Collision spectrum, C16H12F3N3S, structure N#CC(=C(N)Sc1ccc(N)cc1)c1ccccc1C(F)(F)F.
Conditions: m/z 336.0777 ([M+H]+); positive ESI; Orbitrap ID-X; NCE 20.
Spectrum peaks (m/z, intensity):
ion 93.057: 100; ion 336.078: 40; ion 94.065: 17; ion 126.037: 15; ion 243.020: 8; ion 124.022: 6; ion 304.106: 3; ion 296.066: 3; ion 216.009: 2; ion 299.046: 2
